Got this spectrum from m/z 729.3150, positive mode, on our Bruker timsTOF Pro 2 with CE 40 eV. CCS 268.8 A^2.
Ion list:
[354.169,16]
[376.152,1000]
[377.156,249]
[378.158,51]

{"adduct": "[2M+Na]+", "neutral_mass": "353.1627", "formula": "C21H23NO4", "fragments": "376.152 C21H23NNaO4+"}
